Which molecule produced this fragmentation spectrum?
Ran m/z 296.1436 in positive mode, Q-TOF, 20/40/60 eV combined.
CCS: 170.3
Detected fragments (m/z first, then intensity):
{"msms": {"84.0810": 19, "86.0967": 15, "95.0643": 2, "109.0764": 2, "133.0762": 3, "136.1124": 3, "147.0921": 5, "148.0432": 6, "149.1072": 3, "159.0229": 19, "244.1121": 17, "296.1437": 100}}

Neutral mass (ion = [M+H]+): 296.1436 - 1.0073 = 295.1363 Da.
Accurate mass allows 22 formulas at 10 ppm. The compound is C14H21N3O2S (+3.0 ppm, 6 rings plus double bonds).
Key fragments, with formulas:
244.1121 C10H18N3O2S+, loss of C4H4
148.0432 C5H10NO2S+, loss of C9H12N2
147.0921 C9H11N2+, loss of C5H11NO2S
133.0762 C8H9N2+, loss of C6H13NO2S
86.0967 C5H12N+, loss of C9H10N2O2S
84.0810 C5H10N+, loss of C9H12N2O2S; tetrahydropyridinium (piperidine type)
Substructures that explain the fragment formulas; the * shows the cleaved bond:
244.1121 *n1nc(C)c(S(=O)(=O)N2CCCCC2)c1C
148.0432 *S(=O)(=O)N1CCCCC1
147.0921 *c1c(C)nn(CC#CC)c1C
86.0967 *N1CCCCC1
Solution: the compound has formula C14H21N3O2S and SMILES CC#CCn1nc(C)c(S(=O)(=O)N2CCCCC2)c1C.
